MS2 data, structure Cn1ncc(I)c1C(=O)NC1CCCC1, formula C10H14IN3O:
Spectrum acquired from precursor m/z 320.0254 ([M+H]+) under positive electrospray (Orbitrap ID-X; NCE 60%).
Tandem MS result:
- +++ [30-100%]: 82.052
- ++ [5-30%]: 69.069 81.044 124.050 208.957 234.936
